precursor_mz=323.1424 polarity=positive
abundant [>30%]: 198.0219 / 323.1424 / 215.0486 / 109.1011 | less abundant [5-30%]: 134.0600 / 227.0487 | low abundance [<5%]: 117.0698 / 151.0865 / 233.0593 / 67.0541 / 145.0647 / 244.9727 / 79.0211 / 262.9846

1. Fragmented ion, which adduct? [M+H]+
2. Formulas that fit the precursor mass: C16H22N2O3S (0.0 ppm), C14H16F2N6O (-0.8 ppm), C24H18O (-2.0 ppm), C13H20F2N2O5 (+3.4 ppm), C9H19FN8O2S (+4.8 ppm); 21 CHNOPSFCl formulas within 5 ppm
3. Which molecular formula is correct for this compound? C16H22N2O3S
4. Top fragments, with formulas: 227.0487 C9H11N2O3S+; 215.0486 C8H11N2O3S+; 198.0219 C8H8NO3S+; 134.0600 C8H8NO+; 109.1011 C8H13+
5. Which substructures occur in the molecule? amide, sulfonamide, benzene ring
6. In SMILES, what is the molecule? O=S(N)(=O)Cc1cccc(C(=O)NC2CC23CCCCC3)c1
7. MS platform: Orbitrap ID-X
8. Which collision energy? NCE 15%
